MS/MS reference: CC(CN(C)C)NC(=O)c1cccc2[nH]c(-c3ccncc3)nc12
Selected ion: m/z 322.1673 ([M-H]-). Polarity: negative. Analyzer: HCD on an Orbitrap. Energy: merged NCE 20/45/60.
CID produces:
(115.030,2) = C7H3N2- | (168.056,3) = C10H6N3- | (169.064,5) = C10H7N3- | (193.064,29) = C12H7N3- | (194.072,16) = C12H8N3- | (221.095,2) | (263.093,14) = C15H11N4O- | (322.166,100) = C18H20N5O-
